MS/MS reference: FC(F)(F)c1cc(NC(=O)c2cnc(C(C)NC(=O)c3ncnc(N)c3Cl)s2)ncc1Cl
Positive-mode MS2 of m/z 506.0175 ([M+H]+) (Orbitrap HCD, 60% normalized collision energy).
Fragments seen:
strong (>30%): 112.022
medium (5-30%): 58.995 100.990 174.007 222.988
weak (<5%): 128.001 146.012 173.023 280.976
